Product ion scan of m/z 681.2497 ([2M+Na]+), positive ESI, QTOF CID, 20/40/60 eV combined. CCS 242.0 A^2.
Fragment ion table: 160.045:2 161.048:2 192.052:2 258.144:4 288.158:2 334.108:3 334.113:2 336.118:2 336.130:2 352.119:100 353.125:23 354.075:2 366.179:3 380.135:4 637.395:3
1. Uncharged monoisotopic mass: 329.1297
2. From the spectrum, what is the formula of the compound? C15H23NO5S
3. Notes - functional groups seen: phenol; alcohol; methoxy; aniline nitrogen; sulfonamide; benzene ring
4. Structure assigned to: 2-cyclopentyl-N-[2-hydroxy-6-(hydroxymethyl)phenyl]-2-methoxyethane-1-sulfonamide
5. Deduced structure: COC(CS(=O)(=O)Nc1c(O)cccc1CO)C1CCCC1
